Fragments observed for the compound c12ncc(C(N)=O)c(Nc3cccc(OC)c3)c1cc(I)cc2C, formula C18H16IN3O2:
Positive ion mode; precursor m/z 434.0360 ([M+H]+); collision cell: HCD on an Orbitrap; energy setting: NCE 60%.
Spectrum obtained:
MZ | Intensity | Ion
417.009 | 6 | C18H14IN2O2+
373.991 | 28 | C16H11IN2O+
290.105 | 100 | C18H14N2O2+
289.097 | 8 | C18H13N2O2+
275.082 | 30 | C17H11N2O2+
261.102 | 9 | C17H13N2O+
260.094 | 4 | C17H12N2O+
247.087 | 42 | 
219.091 | 3 | 
